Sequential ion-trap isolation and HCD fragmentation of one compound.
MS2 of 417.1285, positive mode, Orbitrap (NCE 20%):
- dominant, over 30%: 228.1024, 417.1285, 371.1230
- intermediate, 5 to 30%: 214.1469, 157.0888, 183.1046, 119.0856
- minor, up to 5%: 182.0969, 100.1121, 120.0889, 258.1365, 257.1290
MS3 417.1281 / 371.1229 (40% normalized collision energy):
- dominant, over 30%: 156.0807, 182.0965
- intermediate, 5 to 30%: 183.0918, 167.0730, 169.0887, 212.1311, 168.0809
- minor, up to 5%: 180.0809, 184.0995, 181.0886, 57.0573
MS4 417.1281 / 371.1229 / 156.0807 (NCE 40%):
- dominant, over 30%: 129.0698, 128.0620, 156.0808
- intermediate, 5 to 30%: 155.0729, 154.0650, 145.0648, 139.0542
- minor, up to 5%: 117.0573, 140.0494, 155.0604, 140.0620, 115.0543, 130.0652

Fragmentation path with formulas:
C21H22FN2O4S+, minus CH2O2 gives C20H20FN2O2S+, minus C9H10FNO2S gives C11H10N+
By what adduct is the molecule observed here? [M+H]+
Write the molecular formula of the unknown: C21H21FN2O4S
Give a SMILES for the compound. CN(C1CCc2c(CC(=O)O)c3ccccc3n2C1)S(=O)(=O)c1ccc(F)cc1
